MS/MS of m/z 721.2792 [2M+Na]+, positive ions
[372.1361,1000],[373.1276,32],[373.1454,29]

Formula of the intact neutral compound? C17H23N3O3S. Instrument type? Bruker timsTOF Pro 2. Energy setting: 40 eV. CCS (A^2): 276.8.
